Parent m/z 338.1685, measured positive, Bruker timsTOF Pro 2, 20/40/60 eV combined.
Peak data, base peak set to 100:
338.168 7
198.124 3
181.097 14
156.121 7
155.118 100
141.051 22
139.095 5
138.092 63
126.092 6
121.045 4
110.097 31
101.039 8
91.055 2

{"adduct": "[M+H]+", "neutral_mass": "337.1602", "precursor_ion": "C17H22F2N3O2+", "fragments": "181.097 C9H13N2O2+, 155.118 C8H15N2O+, 141.051 C8H7F2+, 138.092 C8H12NO+, 110.097 C7H12N+", "formula": "C17H21F2N3O2", "groups": "urea, benzene ring, aryl fluoride", "smiles": "CC(NC(=O)NCc1nc(C(C)(C)C)co1)c1cccc(F)c1F"}
